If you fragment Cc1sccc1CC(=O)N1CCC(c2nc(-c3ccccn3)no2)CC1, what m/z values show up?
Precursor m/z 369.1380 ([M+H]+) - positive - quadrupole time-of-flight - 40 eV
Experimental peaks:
Major [over 30%]: 231.125 [C12H15N4O+], 120.056 [C6H6N3+], 112.076 [C6H10NO+], 111.027 [C6H7S+] | Moderate [5 to 30%]: 139.022 [C7H7OS+], 113.022, 84.081 [C5H10N+], 82.065 [C5H8N+] | Minor [up to 5%]: 369.137 [C19H21N4O2S+], 214.122, 198.103 [C12H12N3+], 132.056 [C7H6N3+], 105.045 [C6H5N2+], 94.065 [C6H8N+], 77.039
CCS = 173.9
